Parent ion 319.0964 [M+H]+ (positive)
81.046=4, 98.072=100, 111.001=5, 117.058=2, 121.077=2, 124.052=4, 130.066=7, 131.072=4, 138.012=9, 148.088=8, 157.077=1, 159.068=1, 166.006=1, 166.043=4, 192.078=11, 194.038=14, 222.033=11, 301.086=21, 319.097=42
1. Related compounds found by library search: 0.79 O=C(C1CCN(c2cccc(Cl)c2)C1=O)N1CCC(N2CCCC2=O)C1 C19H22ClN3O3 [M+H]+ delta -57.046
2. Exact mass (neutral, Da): 318.0884
3. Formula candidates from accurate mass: C18H16F2OS (+0.4 ppm), C15H15ClN4O2 (+2.4 ppm), C13H11F5N4 (-4.0 ppm), C10H12F6N4O (-7.6 ppm); 75 CHNOPSFCl formulas within 10 ppm
4. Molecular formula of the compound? C15H15ClN4O2
5. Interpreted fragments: 301.086 C15H14ClN4O+; 222.033 C11H9ClNO2+; 194.038 C10H9ClNO+; 192.078 C9H10N3O2+; 148.088 C8H10N3+; 138.012 C7H5ClN+; 130.066 C9H8N+; 98.072 C4H8N3+
6. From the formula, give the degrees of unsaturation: 10
7. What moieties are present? amide; lactam; benzene ring; pyrazole; aryl chloride
8. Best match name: 1-(4-chlorophenyl)-N-(3-methyl-1H-pyrazol-5-yl)-2-oxopyrrolidine-3-carboxamide
9. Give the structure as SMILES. C1(=O)C(C(=O)Nc2cc(C)n[nH]2)CCN1c1ccc(Cl)cc1
10. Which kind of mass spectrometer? Bruker timsTOF Pro 2
11. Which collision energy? 20/40/60 eV combined
12. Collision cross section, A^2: 180.1
